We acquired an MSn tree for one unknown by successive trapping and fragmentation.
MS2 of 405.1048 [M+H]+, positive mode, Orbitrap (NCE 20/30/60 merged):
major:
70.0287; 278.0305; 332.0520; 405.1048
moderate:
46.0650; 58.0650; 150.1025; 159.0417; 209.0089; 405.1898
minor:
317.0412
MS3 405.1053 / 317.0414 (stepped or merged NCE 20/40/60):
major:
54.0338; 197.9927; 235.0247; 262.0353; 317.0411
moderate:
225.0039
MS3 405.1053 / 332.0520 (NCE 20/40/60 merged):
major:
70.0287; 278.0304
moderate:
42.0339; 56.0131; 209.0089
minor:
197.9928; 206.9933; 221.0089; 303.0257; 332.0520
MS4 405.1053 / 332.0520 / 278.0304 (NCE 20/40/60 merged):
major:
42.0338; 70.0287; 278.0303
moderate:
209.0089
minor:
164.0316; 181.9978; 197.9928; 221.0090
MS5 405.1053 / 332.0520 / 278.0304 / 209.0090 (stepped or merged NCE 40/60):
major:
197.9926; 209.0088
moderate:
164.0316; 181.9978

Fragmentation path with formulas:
C15H17ClF3N6O2+, minus C3H8N2O gives C12H9ClF3N4O+
C15H17ClF3N6O2+, minus C3H7NO gives C12H10ClF3N5O+
1. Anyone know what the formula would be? C15H16ClF3N6O2
2. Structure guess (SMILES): CN(C)C(=O)Cn1nc2n(c1=O)CCN(c1ncc(C(F)(F)F)cc1Cl)C2
